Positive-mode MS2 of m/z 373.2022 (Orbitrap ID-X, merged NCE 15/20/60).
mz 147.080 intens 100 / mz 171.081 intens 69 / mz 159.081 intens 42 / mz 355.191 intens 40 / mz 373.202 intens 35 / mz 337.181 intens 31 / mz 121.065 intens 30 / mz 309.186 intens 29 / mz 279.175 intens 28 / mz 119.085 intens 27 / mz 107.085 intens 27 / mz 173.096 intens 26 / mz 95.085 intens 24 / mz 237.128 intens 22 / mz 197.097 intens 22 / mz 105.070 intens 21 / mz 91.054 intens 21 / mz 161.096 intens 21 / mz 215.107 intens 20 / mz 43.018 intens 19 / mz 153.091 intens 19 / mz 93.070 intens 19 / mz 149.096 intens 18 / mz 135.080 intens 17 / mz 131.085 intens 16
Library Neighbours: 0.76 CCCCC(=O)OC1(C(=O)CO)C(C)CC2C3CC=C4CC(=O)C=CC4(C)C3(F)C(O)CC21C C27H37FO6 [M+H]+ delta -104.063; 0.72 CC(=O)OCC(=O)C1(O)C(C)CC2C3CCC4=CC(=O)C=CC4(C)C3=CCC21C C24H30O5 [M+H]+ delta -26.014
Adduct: [M+H]+
Formula: C22H28O5
Class: Hydroxysteroids
Smiles: CC1CC2C3CCC4=CC(=O)C=CC4(C)C3C(=O)CC2(C)C1(O)C(=O)CO
Name: meprednisone
